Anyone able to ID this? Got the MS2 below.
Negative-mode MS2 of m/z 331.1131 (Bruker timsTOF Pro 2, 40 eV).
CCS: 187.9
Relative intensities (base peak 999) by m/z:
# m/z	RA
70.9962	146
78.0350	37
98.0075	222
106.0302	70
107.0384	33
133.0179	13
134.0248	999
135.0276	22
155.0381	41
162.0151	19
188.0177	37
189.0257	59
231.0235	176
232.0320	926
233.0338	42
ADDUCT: [M-H]-
FORMULA: C17H20N2O3S
GROUPS: amide; alcohol; benzene ring; thiazole
SMILES: Cc1ncsc1C(=O)Nc1ccc(OC2CCCCC2O)cc1
NAME: N-{4-[(2-hydroxycyclohexyl)oxy]phenyl}-4-methyl-1,3-thiazole-5-carboxamide
